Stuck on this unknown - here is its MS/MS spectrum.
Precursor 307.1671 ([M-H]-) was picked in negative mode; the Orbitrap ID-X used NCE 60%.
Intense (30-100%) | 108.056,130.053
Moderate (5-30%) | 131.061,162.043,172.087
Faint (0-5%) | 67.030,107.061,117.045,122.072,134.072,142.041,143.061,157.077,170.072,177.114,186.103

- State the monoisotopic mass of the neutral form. 308.1749
- List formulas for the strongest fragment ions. 172.087 C10H10N3-; 131.061 C8H7N2-; 130.053 C8H6N2-; 117.045 C7H5N2-; 108.056 C5H6N3-
- What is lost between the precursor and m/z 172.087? C7H9N3
- MolecularFormula: C17H20N6
- Number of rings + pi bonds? 11
- Annotated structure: Cc1nccc(N2CCN(Cc3nc4ccccc4[nH]3)CC2)n1
